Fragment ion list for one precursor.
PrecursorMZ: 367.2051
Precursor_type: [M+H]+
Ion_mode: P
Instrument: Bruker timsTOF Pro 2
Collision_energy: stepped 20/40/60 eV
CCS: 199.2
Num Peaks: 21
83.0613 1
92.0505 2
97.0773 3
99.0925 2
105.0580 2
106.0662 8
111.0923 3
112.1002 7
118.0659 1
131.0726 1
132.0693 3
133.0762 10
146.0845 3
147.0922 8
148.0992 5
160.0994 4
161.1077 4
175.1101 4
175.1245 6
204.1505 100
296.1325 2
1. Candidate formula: C20H23FN6
2. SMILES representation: CCN1CCN(c2ccc(CNc3ncnc4c(F)cccc34)cn2)CC1
